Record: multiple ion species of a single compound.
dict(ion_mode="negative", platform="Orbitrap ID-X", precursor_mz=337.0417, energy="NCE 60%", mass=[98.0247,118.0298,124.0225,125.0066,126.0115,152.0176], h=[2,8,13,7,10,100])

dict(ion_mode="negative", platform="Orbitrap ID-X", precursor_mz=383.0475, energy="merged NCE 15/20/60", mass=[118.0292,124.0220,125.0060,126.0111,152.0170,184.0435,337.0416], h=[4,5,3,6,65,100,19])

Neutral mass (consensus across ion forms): 338.0490 from 337.0417 as [M-H]-; 338.0493 from 383.0475 as [M+HCOO]-
Predicted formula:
C15H15ClN2O3S
Give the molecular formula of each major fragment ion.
from the [M-H]- precursor, 152.0176 C7H6NOS-; 126.0115 C6H5ClN-; 125.0066 C6H5OS-; 124.0225 C6H6NS-; 118.0298 C7H4NO-
Structural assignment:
COC(=O)c1c(NC(=O)Nc2cccc(Cl)c2)sc(C)c1C
